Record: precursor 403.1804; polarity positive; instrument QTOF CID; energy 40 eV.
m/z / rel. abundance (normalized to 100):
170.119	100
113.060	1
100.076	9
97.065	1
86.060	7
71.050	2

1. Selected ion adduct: [M+H]+
2. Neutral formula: C20H26N4O3S
3. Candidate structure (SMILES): Cc1ccc(CNC(=O)c2nnc(CN3CCOC4(CCCOC4)C3)s2)cc1
